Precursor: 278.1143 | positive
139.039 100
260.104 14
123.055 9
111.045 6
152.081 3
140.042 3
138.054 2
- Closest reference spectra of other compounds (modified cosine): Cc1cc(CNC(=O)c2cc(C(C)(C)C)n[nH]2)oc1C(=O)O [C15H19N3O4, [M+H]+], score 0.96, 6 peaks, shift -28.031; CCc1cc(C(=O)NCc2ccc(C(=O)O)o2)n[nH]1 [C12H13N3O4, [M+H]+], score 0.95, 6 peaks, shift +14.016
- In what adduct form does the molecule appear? [M+H]+
- Possible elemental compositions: C13H15N3O4 (+2.8 ppm), C16H14F3N (-2.9 ppm), C11H20FN3S2 (-4.5 ppm), C13H16ClN5 (-8.7 ppm), C12H18F2NO2P (+9.7 ppm); 22 CHNOPSFCl formulas within 10 ppm
- Which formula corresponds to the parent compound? C13H15N3O4
- Formula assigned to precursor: C13H16N3O4+
- Major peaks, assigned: 260.104 C13H14N3O3+; 139.039 C7H7O3+; 123.055 C6H7N2O+; 111.045 C6H7O2+
- Write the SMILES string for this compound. c1c(CNC(=O)c2cc(CC)[nH]n2)oc(C(=O)O)c1C
- MS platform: Bruker timsTOF Pro 2
- Energy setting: 20 eV
- Collision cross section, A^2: 162.6
